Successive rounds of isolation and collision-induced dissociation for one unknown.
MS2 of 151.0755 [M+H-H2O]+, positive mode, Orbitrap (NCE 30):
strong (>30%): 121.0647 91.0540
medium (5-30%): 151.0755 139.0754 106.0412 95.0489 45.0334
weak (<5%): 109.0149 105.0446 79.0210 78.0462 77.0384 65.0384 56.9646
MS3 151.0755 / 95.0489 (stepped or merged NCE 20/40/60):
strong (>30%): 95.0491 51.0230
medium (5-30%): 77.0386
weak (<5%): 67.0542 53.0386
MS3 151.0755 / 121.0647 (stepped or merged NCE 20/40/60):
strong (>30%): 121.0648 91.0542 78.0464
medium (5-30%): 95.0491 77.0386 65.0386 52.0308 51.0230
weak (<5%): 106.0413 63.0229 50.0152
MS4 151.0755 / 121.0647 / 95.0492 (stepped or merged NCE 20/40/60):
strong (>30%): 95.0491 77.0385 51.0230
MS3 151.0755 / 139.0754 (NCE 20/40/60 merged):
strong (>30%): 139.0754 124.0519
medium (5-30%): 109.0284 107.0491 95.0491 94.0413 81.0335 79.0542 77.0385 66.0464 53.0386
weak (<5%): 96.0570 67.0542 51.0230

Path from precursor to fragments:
C9H11O2+, minus C3H4O gives C6H7O+
C9H11O2+, minus CH2O gives C8H9O+, minus C2H2 gives C6H7O+
C9H11O2+, minus C gives C8H11O2+
formula: C9H12O3
class: Benzenoids > Benzene and substituted derivatives > Methoxybenzenes
smiles: COc1cc(OC)ccc1CO
name: 2,4-Dimethoxybenzyl alcohol
